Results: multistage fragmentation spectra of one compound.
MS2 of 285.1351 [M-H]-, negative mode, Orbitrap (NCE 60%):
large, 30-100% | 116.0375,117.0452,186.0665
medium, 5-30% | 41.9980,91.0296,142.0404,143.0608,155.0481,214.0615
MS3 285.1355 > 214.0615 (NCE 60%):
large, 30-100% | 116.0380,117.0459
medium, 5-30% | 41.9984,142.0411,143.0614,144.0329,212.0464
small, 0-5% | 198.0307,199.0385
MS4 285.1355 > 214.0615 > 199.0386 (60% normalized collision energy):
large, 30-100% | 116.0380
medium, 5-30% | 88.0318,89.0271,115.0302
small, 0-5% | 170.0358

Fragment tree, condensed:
C15H17N4O2- -(C4H9N)-> C11H8N3O2- -(CH3)-> C10H5N3O2-
Which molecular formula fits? C15H18N4O2. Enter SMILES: CC(NC(=O)c1ccc2cn[nH]c2c1)C(=O)N1CCCC1. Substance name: N-[1-oxo-1-(pyrrolidin-1-yl)propan-2-yl]-1H-indazole-6-carboxamide.
